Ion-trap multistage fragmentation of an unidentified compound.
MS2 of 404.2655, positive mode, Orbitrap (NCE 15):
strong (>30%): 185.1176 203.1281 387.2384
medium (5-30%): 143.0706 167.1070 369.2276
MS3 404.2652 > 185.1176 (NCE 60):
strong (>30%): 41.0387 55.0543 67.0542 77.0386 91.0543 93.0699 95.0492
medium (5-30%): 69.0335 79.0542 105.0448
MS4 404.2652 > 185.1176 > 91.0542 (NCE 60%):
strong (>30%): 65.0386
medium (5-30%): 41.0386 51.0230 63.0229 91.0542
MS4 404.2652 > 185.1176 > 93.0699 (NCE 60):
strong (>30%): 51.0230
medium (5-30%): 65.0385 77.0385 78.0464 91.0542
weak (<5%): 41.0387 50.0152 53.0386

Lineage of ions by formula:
C20H38NO7+ -(C10H21NO4)-> C10H17O3+ -(C3H10O3)-> C7H7+
C20H38NO7+ -(C10H21NO4)-> C10H17O3+ -(C3H8O3)-> C7H9+
{"adduct": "[M+NH4]+", "formula": "C20H34O7", "smiles": "CC(O)CC1CCC(C(C)C(=O)OC(C)CC2CCC(C(C)C(=O)O)O2)O1"}
